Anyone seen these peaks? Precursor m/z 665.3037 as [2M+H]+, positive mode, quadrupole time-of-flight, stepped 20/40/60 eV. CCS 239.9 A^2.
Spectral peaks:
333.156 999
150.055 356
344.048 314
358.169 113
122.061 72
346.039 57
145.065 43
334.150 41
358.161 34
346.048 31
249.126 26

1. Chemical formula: C16H20N4O4
2. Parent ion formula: C32H41N8O8+
3. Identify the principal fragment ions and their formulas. 333.156 C16H21N4O4+, 150.055 C8H8NO2+, 122.061 C7H8NO+
4. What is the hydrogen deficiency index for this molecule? 9
5. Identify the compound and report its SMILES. COc1cc(C)cnc1C(=O)N1CC(OC)CC1c1nc(C)no1
